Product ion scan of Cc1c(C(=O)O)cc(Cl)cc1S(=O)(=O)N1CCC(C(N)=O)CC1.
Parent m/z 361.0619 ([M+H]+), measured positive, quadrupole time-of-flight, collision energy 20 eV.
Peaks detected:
strong (>30%): 261.994 [C9H9ClNO4S+] 316.041 [C13H15ClNO4S+] 344.035 [C14H15ClNO5S+]
medium (5-30%): 343.052 [C14H16ClN2O4S+] 361.063 [C14H18ClN2O5S+]
weak (<5%): 232.969 [C8H6ClO4S+]
